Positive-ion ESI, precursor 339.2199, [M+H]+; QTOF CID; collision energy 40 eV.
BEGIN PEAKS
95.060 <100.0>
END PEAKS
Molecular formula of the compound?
C17H27FN4O2
Composition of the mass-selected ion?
C17H28FN4O2+
Note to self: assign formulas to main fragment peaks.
95.060 C5H7N2+
Predicted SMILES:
CCOC1CC(C(=O)NCC2CC(F)CN2Cc2cnn(C)c2)C1
